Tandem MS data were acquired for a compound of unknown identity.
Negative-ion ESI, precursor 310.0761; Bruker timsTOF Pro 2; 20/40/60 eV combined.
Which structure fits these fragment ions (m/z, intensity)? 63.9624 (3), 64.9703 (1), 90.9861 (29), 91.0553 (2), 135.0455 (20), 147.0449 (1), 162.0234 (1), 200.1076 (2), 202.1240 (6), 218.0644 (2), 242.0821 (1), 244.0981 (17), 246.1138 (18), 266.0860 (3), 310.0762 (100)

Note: [M-H]- assumed; M = 310.0761 + 1.0073 = 311.0834 Da.
There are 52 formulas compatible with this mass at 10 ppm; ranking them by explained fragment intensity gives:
C14H17NO5S +2.0 ppm, 97%
C12H19F2NO2S2 +2.7 ppm, 88%
C13H18N3O2PS -7.6 ppm, 59%
C8H18N5O4PS +5.4 ppm, 56%
The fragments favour C14H17NO5S (+2.0 ppm; RDBE 7).
Working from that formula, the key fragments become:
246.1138 C14H16NO3-, loss of sulfur dioxide (O2S)
244.0981 C14H14NO3-, loss of H2O2S
202.1240 C13H16NO-, loss of CO4S
135.0455 C8H7O2-, loss of C6H9NO3S
90.9861 C2H3O2S-, loss of C12H13NO3
63.9624 O2S-, loss of C14H16NO3
Substructure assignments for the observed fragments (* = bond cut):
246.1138 *CCC(C*)C(=O)NCCc1ccc(C(=O)O)cc1
244.0981 *CCC(C*)C(=O)NCCc1ccc(C(=O)O)cc1
135.0455 *Cc1ccc(C(=O)O)cc1
Our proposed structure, O=C(O)c1ccc(CCNC(=O)C2CCS(=O)(=O)C2)cc1, matches the formula C14H17NO5S.
